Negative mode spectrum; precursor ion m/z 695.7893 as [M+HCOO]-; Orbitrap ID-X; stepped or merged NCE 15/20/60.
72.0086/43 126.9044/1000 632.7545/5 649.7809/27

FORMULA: C15H12I3NO4
NP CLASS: Amino acids and Peptides > Small peptides
SMILES: NC(Cc1cc(I)c(Oc2ccc(O)c(I)c2)c(I)c1)C(=O)O
NAME: liothyronine
MAIN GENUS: Homo
